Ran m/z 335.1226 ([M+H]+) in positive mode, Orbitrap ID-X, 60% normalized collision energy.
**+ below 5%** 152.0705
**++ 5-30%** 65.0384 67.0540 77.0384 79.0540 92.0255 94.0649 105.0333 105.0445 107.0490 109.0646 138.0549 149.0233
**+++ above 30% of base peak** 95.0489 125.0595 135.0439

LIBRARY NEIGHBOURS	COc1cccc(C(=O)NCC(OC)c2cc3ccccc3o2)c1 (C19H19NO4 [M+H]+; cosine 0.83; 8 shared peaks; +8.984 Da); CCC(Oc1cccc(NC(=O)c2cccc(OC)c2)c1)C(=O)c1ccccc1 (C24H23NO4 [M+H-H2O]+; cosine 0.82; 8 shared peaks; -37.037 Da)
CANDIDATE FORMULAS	C11H18F4N2O5 (+0.4 ppm), C10H19FN8S2 (-1.5 ppm), C13H22ClF3O4 (-1.6 ppm), C16H18N2O6 (-3.5 ppm); 37 CHNOPSFCl formulas within 5 ppm
FORMULA	C16H18N2O6
PRECURSOR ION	C16H19N2O6+
FRAGMENTS	135.0439 C8H7O2+; 125.0595 C7H9O2+; 109.0646 C7H9O+; 95.0489 C6H7O+; 94.0649 C6H8N+
SMILES	COc1cccc(C(=O)NC2CC(N)(C(=O)O)C3C(C(=O)O)C23)c1
